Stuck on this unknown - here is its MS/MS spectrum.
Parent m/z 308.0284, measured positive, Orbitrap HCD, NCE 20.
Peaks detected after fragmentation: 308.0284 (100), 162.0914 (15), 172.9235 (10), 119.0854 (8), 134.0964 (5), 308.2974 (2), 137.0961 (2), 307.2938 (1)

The [M+H]+ assignment implies a neutral mass of 308.0284 - 1.0073 = 307.0211 Da.
Allowing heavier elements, C14H14BrNO2 fits at +1.1 ppm (RDBE 8).
My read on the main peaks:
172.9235 C5H2BrO2+, loss of C9H13N
162.0914 C10H12NO+, loss of C4H3BrO
134.0964 C9H12N+, loss of C5H3BrO2
119.0854 C9H11+, loss of C5H4BrNO2
Fragment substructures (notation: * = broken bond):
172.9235 *C(=O)c1ccc(Br)o1
162.0914 *C(=O)Nc1c(C)cc(C)cc1C
134.0964 *Nc1c(C)cc(C)cc1C
119.0854 *c1c(C)cc(C)cc1C
These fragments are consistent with 5-bromo-N-mesityl-2-furamide, C14H14BrNO2 (Cc1cc(C)c(NC(=O)c2ccc(Br)o2)c(C)c1).
